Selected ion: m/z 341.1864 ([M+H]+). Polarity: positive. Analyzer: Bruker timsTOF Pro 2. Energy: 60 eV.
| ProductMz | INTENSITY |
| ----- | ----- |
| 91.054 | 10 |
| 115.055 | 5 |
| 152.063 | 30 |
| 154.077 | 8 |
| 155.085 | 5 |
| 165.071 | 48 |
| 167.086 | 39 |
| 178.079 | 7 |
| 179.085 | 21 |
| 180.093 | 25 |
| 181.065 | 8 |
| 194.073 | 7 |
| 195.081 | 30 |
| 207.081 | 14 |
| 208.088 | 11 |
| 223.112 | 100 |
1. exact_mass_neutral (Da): 340.1787
2. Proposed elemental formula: C20H24N2O3
3. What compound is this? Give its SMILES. COCC(N)C(=O)NCc1ccc(-c2ccc3c(c2)CC(C)O3)cc1
4. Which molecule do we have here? 2-amino-3-methoxy-N-{[4-(2-methyl-2,3-dihydro-1-benzofuran-5-yl)phenyl]methyl}propanamide
